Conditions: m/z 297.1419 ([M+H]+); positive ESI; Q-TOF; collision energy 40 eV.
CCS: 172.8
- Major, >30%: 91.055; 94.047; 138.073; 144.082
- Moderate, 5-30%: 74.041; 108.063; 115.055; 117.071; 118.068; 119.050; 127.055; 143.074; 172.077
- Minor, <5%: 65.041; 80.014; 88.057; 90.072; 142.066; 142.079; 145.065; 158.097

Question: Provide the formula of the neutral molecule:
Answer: C15H18F2N2O2
Question: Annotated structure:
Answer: Cc1ccc(-c2cc(CN(CCO)CC(F)F)on2)cc1
